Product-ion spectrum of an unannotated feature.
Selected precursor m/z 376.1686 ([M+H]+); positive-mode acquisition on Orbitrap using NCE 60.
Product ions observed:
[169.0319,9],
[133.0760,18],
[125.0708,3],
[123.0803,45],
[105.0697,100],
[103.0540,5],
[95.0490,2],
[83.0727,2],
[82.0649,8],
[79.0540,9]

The [M+H]+ assignment implies a neutral mass of 376.1686 - 1.0073 = 375.1613 Da.
Of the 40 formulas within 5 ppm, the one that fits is C19H25N3O3S (-0.9 ppm, RDBE 9).
Peak-by-peak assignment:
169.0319 C8H9O2S+, loss of C11H17N3O
133.0760 C8H9N2+, loss of C11H17NO3S
105.0697 C8H9+, loss of C11H17N3O3S
103.0540 C8H7+, loss of C11H19N3O3S
82.0649 C5H8N+, loss of C14H18N2O3S
Which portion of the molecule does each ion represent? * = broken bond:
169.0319 *S(=O)(=O)c1cc(C)ccc1C
105.0697 *c1cc(C)ccc1C
103.0540 *c1cc(C)ccc1C
82.0649 *C1CCCN(*)C1
These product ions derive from Cc1ccc(C)c(S(=O)(=O)N2CCCC(Oc3cc(C)nc(C)n3)C2)c1, molecular formula C19H25N3O3S.
